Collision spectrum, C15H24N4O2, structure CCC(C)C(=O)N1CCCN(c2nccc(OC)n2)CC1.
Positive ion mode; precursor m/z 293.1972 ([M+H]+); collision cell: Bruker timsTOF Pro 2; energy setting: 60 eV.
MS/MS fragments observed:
BIG PEAKS, > 30 %: 109.040, 138.067. MID-SIZE PEAKS, 5–30 %: 82.029, 83.061, 150.067, 152.083, 166.098. SMALL PEAKS, ≤ 5 %: 93.045, 94.040, 95.061, 96.045, 110.060, 120.057, 126.067, 136.051, 164.082.
Ion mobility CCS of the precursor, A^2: 161.4
